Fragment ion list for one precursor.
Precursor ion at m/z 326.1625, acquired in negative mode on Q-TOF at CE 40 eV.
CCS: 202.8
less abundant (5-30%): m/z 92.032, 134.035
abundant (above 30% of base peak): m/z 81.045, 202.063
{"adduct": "[M-H]-", "neutral_mass": "327.1695", "precursor_ion": "C17H20N5O2-", "fragments": "202.063 C10H8N3O2-, 134.035 C6H4N3O-, 81.045 C4H5N2-", "formula": "C17H21N5O2", "rdbe": "10", "groups": "amide, pyridine, pyrazole", "smiles": "Cc1cc(C(=O)Nc2ccc(NC(=O)C3CC3)nc2)nn1C(C)C"}
